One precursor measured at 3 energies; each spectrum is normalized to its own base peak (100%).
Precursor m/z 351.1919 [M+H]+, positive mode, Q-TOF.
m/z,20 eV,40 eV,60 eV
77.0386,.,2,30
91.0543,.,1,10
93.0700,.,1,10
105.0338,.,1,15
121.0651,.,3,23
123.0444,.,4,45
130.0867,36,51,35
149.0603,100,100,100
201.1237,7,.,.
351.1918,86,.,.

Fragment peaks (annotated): 149.0603 C9H9O2+; 130.0867 C6H12NO2+; 123.0444 C7H7O2+; 121.0651 C8H9O+; 105.0338 C7H5O+; 77.0386 C6H5+. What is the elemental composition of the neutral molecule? C18H26N2O5. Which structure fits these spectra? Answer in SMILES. CCN(Cc1ccc2c(c1)OCCO2)C(=O)CN1CC(O)CC1CO.
